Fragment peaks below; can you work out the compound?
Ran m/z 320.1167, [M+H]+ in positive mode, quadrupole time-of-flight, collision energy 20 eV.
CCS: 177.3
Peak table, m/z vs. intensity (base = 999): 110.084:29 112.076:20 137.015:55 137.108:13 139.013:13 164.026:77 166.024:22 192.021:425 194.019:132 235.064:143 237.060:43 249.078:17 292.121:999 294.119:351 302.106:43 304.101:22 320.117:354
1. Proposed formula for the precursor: C16H19ClN3O2+
2. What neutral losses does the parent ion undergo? CO (carbon monoxide) to 292.121
3. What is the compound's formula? C16H18ClN3O2
4. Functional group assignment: lactam, tertiary amine, benzene ring, piperazine, aryl chloride
5. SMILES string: CC1(C)C(=O)NCCN1Cc1coc(-c2cccc(Cl)c2)n1
